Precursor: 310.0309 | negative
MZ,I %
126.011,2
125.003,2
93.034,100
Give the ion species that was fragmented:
[M-H]-
Formulas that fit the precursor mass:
C12H7F6NO2 (+0.3 ppm), C14H14ClNO3S (-0.4 ppm), C8H15ClN5O2PS (+2.9 ppm); 39 CHNOPSFCl formulas within 5 ppm
Molecular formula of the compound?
C14H14ClNO3S
What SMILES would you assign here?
O=S(=O)(CCOc1ccccc1)Nc1cccc(Cl)c1
Instrument:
Orbitrap ID-X
Which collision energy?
NCE 60
